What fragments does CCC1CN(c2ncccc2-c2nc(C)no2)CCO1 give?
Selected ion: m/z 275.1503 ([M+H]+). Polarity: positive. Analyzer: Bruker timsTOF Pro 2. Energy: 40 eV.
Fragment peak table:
| m/z | rel. int. |
|---|---|
| 78.0338 | 18 |
| 92.0496 | 11 |
| 93.0465 | 4 |
| 105.0450 | 4 |
| 106.0290 | 12 |
| 119.0608 | 24 |
| 120.0589 | 8 |
| 121.0400 | 5 |
| 131.0614 | 2 |
| 133.0398 | 3 |
| 133.0763 | 2 |
| 134.0720 | 3 |
| 135.0556 | 3 |
| 136.0517 | 3 |
| 146.0727 | 5 |
| 147.0559 | 100 |
| 149.0685 | 3 |
| 161.0706 | 4 |
| 162.0679 | 3 |
| 175.0872 | 4 |
